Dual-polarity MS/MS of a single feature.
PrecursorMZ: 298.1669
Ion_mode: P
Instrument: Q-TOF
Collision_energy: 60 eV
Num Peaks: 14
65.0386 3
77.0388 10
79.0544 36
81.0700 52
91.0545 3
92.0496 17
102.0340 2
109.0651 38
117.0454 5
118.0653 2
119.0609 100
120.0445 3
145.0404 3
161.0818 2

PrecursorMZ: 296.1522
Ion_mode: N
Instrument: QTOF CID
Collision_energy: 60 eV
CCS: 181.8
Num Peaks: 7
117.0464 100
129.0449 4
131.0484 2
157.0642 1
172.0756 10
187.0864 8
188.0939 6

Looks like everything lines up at 297.1596 from 298.1669 as [M+H]+, 297.1595 from 296.1522 as [M-H]- neutral.
Formula	C16H19N5O
Fragments	from the [M-H]- precursor, 188.0939 C9H10N5-; 172.0756 C11H10NO-; 129.0449 C8H5N2-
Smiles	NCc1nc(-c2ccc(NC(=O)C3C4CCCC43)cc2)n[nH]1
